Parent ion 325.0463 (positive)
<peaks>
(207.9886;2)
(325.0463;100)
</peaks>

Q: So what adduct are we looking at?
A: [M+H]+
Q: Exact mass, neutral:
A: 324.0391
Q: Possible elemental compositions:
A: C17H12N2OS2 (-0.3 ppm), C12H15F2O4PS (-2.0 ppm), C15H13ClO6 (-3.2 ppm), C12H12F4N2S2 (+3.8 ppm); 50 CHNOPSFCl formulas within 5 ppm
Q: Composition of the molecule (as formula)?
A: C17H12N2OS2
Q: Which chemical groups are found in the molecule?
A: benzene ring, thiophene, pyrimidine
Q: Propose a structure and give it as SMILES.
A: c12c(-c3cccs3)csc1ncn(-c1ccc(C)cc1)c2=O
Q: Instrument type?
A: Orbitrap ID-X
Q: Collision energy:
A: NCE 20%
